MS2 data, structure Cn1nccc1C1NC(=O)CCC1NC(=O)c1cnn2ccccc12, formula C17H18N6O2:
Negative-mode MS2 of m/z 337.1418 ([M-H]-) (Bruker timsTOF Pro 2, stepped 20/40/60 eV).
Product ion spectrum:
above 30% of base peak: m/z 117.0464; 337.1424
5-30%: m/z 160.0514; 176.0830
